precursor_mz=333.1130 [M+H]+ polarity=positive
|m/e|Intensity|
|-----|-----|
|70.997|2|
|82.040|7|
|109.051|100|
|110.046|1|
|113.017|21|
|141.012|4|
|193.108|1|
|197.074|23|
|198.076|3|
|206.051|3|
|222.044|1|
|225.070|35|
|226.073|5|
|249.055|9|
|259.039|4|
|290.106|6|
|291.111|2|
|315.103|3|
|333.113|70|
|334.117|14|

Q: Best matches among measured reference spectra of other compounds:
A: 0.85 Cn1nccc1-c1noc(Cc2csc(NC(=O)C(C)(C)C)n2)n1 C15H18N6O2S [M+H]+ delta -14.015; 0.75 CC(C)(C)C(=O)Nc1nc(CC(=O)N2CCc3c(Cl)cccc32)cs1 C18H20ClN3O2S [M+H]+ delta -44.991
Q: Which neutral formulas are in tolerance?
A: C14H16N6O2S (+0.5 ppm), C13H18ClFN4O3 (+1.7 ppm), C11H26ClN2O3PS (-10.0 ppm); 81 CHNOPSFCl formulas within 10 ppm
Q: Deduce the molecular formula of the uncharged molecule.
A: C14H16N6O2S
Q: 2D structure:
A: CC(C)(C)C(=O)Nc1nc(Cc2nc(-c3c[nH]cn3)no2)cs1
Q: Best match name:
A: N-(4-{[3-(1H-imidazol-4-yl)-1,2,4-oxadiazol-5-yl]methyl}-1,3-thiazol-2-yl)-2,2-dimethylpropanamide
Q: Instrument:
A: Bruker timsTOF Pro 2
Q: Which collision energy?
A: 20/40/60 eV combined
Q: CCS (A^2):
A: 177.8
